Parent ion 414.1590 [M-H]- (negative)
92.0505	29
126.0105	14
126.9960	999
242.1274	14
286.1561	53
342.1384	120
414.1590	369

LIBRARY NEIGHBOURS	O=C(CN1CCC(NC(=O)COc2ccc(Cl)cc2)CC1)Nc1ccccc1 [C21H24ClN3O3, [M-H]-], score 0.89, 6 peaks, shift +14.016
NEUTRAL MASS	415.1663
CANDIDATE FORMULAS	C22H26ClN3O3 (0.0 ppm), C13H19F6N9 (-1.2 ppm), C11H25F4N5O7 (-6.6 ppm), C12H30ClN9OS2 (-9.8 ppm); 126 CHNOPSFCl formulas within 10 ppm
FORMULA	C22H26ClN3O3
SMILES	CC(Oc1ccccc1Cl)C(=O)NC1CCN(CC(=O)Nc2ccccc2)CC1
INSTRUMENT	Bruker timsTOF Pro 2
COLLISION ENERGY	stepped 20/40/60 eV
CCS	198.6
